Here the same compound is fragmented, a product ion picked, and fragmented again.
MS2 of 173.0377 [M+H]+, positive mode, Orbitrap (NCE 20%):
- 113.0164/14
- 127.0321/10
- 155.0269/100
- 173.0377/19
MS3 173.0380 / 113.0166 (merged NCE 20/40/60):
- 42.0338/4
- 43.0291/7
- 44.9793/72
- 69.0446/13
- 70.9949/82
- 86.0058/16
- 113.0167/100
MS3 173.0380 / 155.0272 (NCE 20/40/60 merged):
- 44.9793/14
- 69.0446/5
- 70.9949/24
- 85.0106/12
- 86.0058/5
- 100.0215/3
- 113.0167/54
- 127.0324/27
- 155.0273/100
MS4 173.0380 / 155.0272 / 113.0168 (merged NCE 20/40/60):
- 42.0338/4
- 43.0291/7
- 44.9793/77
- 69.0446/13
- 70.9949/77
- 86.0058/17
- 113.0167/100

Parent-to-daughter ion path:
C6H9N2O2S+, minus C2H4O2 gives C4H5N2S+
C6H9N2O2S+, minus H2O gives C6H7N2OS+, minus C2H2O gives C4H5N2S+
Q: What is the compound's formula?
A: C6H8N2O2S
Q: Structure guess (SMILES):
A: Nc1nc(CCC(=O)O)cs1
